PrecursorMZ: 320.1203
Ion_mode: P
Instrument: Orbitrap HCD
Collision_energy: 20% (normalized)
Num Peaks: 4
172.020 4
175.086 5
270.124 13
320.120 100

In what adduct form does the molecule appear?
[M+H]+
What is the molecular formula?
C16H15F2N3O2
What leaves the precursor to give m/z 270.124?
CF2
Detected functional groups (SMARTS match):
amide; pyridine; pyrrolidine
Which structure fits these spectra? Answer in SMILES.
FC(F)Oc1ccc(C(=O)N2CCCC2c2ccncc2)cn1
